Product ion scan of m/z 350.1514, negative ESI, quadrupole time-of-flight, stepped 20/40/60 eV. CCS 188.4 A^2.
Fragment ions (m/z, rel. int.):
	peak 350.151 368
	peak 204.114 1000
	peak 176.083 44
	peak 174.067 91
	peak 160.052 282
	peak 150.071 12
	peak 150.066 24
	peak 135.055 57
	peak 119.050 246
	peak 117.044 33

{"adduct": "[M-H]-", "neutral_mass": "351.1583", "fragments": "204.114 C11H14N3O-; 160.052 C8H6N3O-; 119.050 C8H7O-", "formula": "C20H21N3O3", "smiles": "NC(=O)c1ccc(N2CCCC2)c(NC(=O)C2Cc3ccccc3O2)c1", "name": "N-[5-carbamoyl-2-(pyrrolidin-1-yl)phenyl]-2,3-dihydro-1-benzofuran-2-carboxamide"}
